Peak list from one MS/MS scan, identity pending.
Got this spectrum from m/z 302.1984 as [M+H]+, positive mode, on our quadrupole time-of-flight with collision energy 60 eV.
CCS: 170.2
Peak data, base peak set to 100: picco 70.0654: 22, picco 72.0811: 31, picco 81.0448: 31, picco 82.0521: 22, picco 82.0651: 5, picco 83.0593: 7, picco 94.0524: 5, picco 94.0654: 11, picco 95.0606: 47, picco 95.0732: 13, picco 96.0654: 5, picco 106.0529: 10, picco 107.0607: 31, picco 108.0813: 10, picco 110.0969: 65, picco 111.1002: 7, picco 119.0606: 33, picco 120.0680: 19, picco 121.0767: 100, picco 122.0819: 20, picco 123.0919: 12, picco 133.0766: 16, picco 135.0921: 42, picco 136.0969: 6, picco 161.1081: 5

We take [M+H]+, so the intact neutral weighs 302.1984 - 1.0073 = 301.1911 Da.
Mass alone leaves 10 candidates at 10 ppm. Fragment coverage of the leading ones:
C13H24FN5O2 -0.9 ppm, 79%
C14H28N3O2P -2.6 ppm, 79%
C16H23N5O +2.9 ppm, 88%
C15H28ClN3O -3.2 ppm, 44%
C13H27N5OS -8.3 ppm, 79%
Looks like C16H23N5O is the answer: fragments fit, +2.9 ppm, RDBE 8.
Proposed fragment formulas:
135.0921 C8H11N2+, loss of C8H13N3O
121.0767 C7H9N2+, loss of C9H15N3O
119.0606 C7H7N2+, loss of C9H17N3O
110.0969 C7H12N+, loss of C9H12N4O
95.0606 C5H7N2+, loss of C11H17N3O
Product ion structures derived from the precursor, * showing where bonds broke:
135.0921 *CC1CCc2nccn2C1
121.0767 *C1CCc2nccn2C1
119.0606 *C1CCc2nccn2C1
These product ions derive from CC(c1nc(C2CC2)no1)N(C)CC1CCc2nccn2C1, molecular formula C16H23N5O.
